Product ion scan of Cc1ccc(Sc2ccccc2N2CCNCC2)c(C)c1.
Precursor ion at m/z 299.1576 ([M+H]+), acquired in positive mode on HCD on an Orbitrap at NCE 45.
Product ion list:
High (above 30% of base peak): m/z 150.037
Mid (5-30%): m/z 44.050, 106.065, 109.011, 117.057, 119.073, 120.081, 148.022
Low (below 5%): m/z 118.065, 136.022, 213.061, 256.116
